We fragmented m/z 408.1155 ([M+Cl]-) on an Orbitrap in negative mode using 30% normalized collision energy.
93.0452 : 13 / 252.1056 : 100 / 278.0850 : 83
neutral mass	373.1460
formula	C19H23N3O3S
fragments	278.0850 C14H16NO3S-; 252.1056 C13H18NO2S-; 93.0452 C5H5N2-
rdbe	10
smiles	O=C(Nc1cccnc1)Nc1cccc(CS(=O)(=O)C2CCCCC2)c1
